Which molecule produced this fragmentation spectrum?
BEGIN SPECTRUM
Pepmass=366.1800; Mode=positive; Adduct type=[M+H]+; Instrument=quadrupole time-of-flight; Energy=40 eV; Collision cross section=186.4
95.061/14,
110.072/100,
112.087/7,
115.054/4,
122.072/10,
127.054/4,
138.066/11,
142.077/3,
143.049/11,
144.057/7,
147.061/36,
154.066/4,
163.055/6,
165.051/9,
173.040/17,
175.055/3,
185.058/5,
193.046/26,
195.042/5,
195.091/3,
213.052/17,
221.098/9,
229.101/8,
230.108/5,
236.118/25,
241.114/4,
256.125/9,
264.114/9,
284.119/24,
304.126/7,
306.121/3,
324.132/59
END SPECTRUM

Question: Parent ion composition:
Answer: C19H23F3N3O+
Question: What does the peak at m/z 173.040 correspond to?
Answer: C11H6FO+
Question: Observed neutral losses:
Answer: C3H6 (propene) to 324.132
Question: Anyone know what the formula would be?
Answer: C19H22F3N3O
Question: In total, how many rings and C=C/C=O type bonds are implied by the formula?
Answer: 9
Question: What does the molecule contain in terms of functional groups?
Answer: amide; benzene ring; pyrazole; trifluoromethyl
Question: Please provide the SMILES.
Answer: Cc1nn(C(C)C)c(C)c1NC(=O)C1CC1c1ccccc1C(F)(F)F
